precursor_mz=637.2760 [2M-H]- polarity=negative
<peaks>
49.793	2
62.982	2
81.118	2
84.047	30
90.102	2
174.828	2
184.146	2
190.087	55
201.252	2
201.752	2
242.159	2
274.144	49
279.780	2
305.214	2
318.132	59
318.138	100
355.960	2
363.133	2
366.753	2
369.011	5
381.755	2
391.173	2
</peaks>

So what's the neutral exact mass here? 319.1420. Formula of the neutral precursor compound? C17H21NO5. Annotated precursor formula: C34H41N2O10-. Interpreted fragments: 318.132 C17H20NO5-; 274.144 C16H20NO3-; 190.087 C11H12NO2-; 84.047 C4H6NO-. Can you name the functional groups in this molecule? carboxylic acid, amide, alcohol, benzene ring. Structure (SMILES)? O=C(O)C1c2ccccc2OCCN1C(=O)CC1(O)CCCC1. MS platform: Bruker timsTOF Pro 2. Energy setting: 20 eV. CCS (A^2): 254.7.
